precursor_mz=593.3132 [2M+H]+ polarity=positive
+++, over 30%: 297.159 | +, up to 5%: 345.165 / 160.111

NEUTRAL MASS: 296.1525
FORMULA: C18H20N2O2
PRECURSOR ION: C36H41N4O4+
SMILES: Cc1cc(C(=O)N2Cc3ccccc3C(C)(C)C2)cc(O)n1
INSTRUMENT: Bruker timsTOF Pro 2
COLLISION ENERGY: 40 eV
CCS: 250.9
